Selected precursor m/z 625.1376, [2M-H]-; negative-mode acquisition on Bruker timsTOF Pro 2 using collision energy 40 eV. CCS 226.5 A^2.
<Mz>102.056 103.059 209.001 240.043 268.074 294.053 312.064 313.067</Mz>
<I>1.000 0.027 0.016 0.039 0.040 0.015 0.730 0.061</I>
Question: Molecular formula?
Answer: C14H16ClNO5
Question: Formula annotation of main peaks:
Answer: 312.064 C14H15ClNO5-, 268.074 C13H15ClNO3-, 240.043 C11H11ClNO3-, 102.056 C4H8NO2-
Question: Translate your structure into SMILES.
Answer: CCN(CC(=O)O)C(=O)Cc1cc(Cl)c2c(c1)OCCO2
Question: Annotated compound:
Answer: 2-[2-(8-chloro-2,3-dihydro-1,4-benzodioxin-6-yl)-N-ethylacetamido]acetic acid
